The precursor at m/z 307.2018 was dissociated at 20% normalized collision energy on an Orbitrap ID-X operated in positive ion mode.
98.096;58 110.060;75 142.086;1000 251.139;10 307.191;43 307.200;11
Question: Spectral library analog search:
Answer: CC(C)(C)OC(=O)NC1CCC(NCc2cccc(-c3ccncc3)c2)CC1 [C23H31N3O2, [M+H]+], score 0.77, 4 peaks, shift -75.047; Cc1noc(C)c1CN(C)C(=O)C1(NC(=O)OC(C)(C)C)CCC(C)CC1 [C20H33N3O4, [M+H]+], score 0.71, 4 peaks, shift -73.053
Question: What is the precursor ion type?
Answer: [M+H]+
Question: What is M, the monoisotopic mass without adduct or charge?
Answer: 306.1943
Question: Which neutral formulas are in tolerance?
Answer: C17H26N2O3 (+0.6 ppm), C15H28F2N2S (+1.3 ppm), C10H26N8OS (-1.6 ppm), C15H31O4P (-4.8 ppm); 7 CHNOPSFCl formulas within 5 ppm
Question: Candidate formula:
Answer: C17H26N2O3
Question: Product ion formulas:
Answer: 142.086 C7H12NO2+; 110.060 C6H8NO+; 98.096 C6H12N+
Question: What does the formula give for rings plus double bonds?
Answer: 6
Question: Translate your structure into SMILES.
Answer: Cc1cnccc1OCC1CCN(C(=O)OC(C)(C)C)CC1
